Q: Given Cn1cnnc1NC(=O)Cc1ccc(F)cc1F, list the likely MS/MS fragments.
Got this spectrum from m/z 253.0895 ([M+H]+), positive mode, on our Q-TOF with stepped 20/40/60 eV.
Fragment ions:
**S (above 30% of base peak)** 99.0675; 127.0362; 253.0900
**M (5-30%)** 101.0209
**W (below 5%)** 107.0302
